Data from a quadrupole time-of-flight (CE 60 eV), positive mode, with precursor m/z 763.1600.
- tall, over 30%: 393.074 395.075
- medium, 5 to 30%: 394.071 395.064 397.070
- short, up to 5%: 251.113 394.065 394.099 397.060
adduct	[2M+Na]+
formula	C17H20Cl2N2O3
precursor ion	C34H40Cl4N4NaO6+
